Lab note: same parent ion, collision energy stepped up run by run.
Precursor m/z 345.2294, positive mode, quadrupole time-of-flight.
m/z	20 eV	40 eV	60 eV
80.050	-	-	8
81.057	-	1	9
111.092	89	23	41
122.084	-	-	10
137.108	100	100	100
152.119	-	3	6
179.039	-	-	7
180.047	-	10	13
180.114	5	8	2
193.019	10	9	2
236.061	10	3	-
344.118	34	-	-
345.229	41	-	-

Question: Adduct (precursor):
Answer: [M+H]+
Question: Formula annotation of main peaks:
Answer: 137.108 C8H13N2+, 122.084 C7H10N2+, 111.092 C6H11N2+
Question: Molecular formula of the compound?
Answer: C19H28N4O2
Question: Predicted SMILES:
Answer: Cc1cccc(OC(C)CNC(=O)NC(C)c2c(C)nn(C)c2C)c1
